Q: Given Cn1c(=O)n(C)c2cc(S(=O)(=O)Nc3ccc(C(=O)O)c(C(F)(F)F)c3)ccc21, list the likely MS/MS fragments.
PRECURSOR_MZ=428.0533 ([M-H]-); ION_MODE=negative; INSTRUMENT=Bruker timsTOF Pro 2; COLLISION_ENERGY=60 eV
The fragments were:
Large, above 30% of base peak: [160.038	182.005]
Medium, 5-30%: [136.020	161.072 [C9H9N2O-]	184.021 [C8H4F2NO2-]	225.034 [C9H9N2O3S-]	290.054	305.079]
Collision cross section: 193.6
